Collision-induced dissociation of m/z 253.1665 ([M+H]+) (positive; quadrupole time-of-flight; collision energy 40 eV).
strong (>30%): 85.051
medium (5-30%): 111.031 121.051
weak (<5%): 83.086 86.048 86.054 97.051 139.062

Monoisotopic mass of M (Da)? 252.1586
Precursor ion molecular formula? C12H21N4O2+
Assign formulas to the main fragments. 121.051 C5H5N4+, 111.031 C3H3N4O+, 85.051 C2H5N4+
Annotate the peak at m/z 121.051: C5H5N4+
Loss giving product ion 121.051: C7H16O2
Write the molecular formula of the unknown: C12H20N4O2
Hydrogen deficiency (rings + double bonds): 5
What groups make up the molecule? amide; methoxy
Best-matching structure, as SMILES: C1CCCC(n2cnc(NC(=O)CCOC)n2)C1
